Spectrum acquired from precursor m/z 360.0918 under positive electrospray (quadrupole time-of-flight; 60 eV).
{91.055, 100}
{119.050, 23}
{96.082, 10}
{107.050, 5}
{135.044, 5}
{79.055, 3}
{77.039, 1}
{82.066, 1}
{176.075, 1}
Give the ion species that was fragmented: [M+H]+
What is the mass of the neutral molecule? 359.0861
Elemental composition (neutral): C15H21NO5S2
Which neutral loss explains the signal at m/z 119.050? C7H15NO4S2
Substructure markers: 91.055 = benzyl/tropylium
What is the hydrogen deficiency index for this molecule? 6
Record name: 1-(2,3-dihydro-1-benzofuran-7-sulfonyl)-3-(methanesulfonylmethyl)piperidine
Putative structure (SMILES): CS(=O)(=O)CC1CCCN(S(=O)(=O)c2cccc3c2OCC3)C1
